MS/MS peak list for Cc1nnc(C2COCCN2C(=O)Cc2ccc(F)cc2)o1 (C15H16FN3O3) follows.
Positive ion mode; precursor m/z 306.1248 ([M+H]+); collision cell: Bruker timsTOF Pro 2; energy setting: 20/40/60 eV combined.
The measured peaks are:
{"mz": 83.030, "int": 4} / {"mz": 85.040, "int": 27} / {"mz": 86.060, "int": 100} / {"mz": 109.045, "int": 45} / {"mz": 170.094, "int": 23}
